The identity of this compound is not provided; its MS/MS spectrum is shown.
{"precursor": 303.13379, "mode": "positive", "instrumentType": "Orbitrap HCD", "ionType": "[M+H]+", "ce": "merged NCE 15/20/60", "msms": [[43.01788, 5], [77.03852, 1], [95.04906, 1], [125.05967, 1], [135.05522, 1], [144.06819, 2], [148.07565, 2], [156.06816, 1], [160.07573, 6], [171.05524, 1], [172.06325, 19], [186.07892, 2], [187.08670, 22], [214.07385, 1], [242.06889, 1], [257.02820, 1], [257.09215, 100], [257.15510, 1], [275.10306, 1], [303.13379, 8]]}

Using [M+H]+, the arithmetic 303.13379 - 1.0073 gives 302.1265 Da for M.
Formula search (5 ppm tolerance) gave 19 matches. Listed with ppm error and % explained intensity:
C16H18N2O4 -0.5 ppm, 99%
C10H19N6O3P +2.9 ppm, 97%
C9H15FN8O3 +4.6 ppm, 99%
Candidate C16H18N2O4 preferred (-0.5 ppm, RDBE 9); candidates such as C9H15FN8O3 achieve the same coverage only with more heteroatom kinds.
Explaining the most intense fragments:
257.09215 C14H13N2O3+, loss of ethanol (C2H6O)
187.08670 C11H11N2O+, loss of C5H8O3
43.01788 C2H3O+, loss of C14H16N2O3
Suggested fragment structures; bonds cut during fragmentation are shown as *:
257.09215 *C(=O)c1nn(-c2cccc(OC)c2)c(C)c1C(C)=O
187.08670 *c1nn(-c2cccc(OC)c2)c(C)c1*
The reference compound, CCOC(=O)c1nn(-c2cccc(OC)c2)c(C)c1C(C)=O, has the formula C16H18N2O4.
